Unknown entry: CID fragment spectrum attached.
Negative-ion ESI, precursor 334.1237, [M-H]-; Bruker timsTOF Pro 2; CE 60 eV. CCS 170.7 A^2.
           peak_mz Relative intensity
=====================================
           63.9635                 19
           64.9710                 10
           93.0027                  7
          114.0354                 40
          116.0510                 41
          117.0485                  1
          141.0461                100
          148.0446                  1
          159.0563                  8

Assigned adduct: [M-H]-. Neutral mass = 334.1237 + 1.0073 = 335.1310 Da.
How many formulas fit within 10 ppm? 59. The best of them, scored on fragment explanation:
C16H19ClFN5 -1.0 ppm, 87%
C14H15F2N7O +1.1 ppm, 87%
C16H21N3O3S +1.8 ppm, 100%
C17H14FN7 +4.5 ppm, 87%
C14H18FN7S -5.6 ppm, 87%
Assigning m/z 63.9635 as O2S- works for C16H21N3O3S; the same peak has no subformula in C17H14FN7.
Formula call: C16H21N3O3S | +1.8 ppm | RDBE 8
Identify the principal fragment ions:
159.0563 C9H7N2O-, loss of C7H13NO2S
141.0461 C9H5N2-, loss of C7H15NO3S
116.0510 C8H6N-, loss of C8H14N2O3S
114.0354 C8H4N-, loss of C8H16N2O3S
93.0027 C2H5O2S-, loss of C14H15N3O
64.9710 HO2S-, loss of C16H19N3O
63.9635 O2S-, loss of C16H20N3O
Substructure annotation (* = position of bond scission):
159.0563 *NC(=O)c1cccc2cc[nH]c12
116.0510 *c1cccc2cc[nH]c12
114.0354 *c1cccc2cc[nH]c12
93.0027 *CCS(*)(=O)=O
The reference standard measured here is N-{2-[(cyclobutylmethyl)sulfamoyl]ethyl}-1H-indole-7-carboxamide, C16H21N3O3S, O=C(NCCS(=O)(=O)NCC1CCC1)c1cccc2cc[nH]c12.
